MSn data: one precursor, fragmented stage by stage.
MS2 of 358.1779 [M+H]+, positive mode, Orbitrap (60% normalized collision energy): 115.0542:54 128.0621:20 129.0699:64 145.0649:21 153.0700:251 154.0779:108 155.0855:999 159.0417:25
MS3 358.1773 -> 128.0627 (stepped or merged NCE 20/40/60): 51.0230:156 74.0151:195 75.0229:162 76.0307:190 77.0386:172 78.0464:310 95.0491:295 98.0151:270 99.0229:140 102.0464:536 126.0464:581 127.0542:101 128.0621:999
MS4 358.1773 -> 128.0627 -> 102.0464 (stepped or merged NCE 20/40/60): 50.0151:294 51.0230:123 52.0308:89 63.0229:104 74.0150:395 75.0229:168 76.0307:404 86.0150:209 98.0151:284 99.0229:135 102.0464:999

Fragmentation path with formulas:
C22H23F3N+ -(C12H15F3N)-> C10H8+ -(C2H2)-> C8H6+
1. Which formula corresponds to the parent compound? C22H22F3N
2. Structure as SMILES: CC(NCCCc1cccc(C(F)(F)F)c1)c1cccc2ccccc12
3. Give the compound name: Cinacalcet
